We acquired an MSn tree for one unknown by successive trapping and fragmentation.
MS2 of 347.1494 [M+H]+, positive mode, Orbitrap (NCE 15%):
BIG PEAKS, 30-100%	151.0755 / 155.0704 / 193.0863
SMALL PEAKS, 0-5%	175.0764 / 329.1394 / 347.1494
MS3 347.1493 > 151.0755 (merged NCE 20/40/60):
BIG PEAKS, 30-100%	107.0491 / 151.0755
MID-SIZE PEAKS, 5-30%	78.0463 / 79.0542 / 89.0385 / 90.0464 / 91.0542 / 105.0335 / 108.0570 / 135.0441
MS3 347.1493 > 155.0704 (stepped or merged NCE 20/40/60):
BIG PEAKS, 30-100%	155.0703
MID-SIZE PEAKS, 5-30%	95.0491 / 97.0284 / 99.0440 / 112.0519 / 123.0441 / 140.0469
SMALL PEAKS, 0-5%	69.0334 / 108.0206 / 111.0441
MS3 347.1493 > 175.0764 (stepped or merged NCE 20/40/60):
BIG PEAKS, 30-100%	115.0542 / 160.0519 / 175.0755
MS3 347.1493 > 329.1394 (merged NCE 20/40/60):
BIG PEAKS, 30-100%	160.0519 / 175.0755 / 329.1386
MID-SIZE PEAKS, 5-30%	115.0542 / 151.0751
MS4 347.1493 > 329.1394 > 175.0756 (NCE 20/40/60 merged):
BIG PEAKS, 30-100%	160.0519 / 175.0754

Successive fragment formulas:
C19H23O6+ -(C10H12O4)-> C9H11O2+
C19H23O6+ -(C11H12O3)-> C8H11O3+
C19H23O6+ -(C8H12O4)-> C11H11O2+
C19H23O6+ -(H2O)-> C19H21O5+ -(C8H10O3)-> C11H11O2+
Elemental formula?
C19H22O6
What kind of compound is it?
Linear 1,3-diarylpropanoids / Chalcones and dihydrochalcones
Which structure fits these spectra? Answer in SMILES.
COc1cc(O)c(C(=O)CCc2ccc(OC)c(OC)c2)c(OC)c1
So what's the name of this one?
3-(3,4-dimethoxyphenyl)-1-(2-hydroxy-4,6-dimethoxyphenyl)propan-1-one
Occurrence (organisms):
Garcinia nervosa
